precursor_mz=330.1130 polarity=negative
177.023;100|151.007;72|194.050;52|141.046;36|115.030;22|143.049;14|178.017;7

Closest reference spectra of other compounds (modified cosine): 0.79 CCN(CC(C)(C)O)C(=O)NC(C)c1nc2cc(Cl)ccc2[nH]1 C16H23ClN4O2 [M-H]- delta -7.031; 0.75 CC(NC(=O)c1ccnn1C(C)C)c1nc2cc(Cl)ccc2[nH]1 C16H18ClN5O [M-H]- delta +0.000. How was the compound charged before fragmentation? [M-H]-. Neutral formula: C16H18ClN5O. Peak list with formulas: 194.050 C9H9ClN3-, 178.017 C8H5ClN3-, 177.023 C9H6ClN2-, 151.007 C7H4ClN2-, 141.046 C9H5N2-, 115.030 C7H3N2-. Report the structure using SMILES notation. Cc1n[nH]c(C)c1CC(=O)NC(C)c1nc2cc(Cl)ccc2[nH]1. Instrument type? Bruker timsTOF Pro 2. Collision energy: 60 eV. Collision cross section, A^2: 181.1.
